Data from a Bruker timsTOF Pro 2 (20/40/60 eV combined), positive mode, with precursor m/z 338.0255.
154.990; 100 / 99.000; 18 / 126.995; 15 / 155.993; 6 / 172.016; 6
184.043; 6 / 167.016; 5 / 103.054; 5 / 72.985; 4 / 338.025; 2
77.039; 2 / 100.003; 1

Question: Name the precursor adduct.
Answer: [M+H]+
Question: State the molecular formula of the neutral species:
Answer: C15H12ClNO4S
Question: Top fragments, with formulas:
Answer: 184.043 C8H10NO2S+, 172.016 C7H7ClNO2+, 154.990 C7H4ClO2+, 126.995 C6H4ClO+, 99.000 C5H4Cl+
Question: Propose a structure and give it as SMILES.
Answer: O=C(NC1CS(=O)(=O)c2ccccc21)c1cc(Cl)ccc1O
